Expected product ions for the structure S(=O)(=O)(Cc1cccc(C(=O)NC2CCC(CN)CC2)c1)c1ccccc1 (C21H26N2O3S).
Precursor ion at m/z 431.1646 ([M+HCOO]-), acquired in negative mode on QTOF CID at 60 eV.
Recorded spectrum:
- >30%: 141.0017 [C6H5O2S-]
- 5-30%: 245.1657 [C15H21N2O-] 244.1566 165.0711 134.0620 [C8H8NO-] 77.0390 [C6H5-]
- <5%: 319.1814 167.0863 106.0401 105.0345 [C7H5O-]
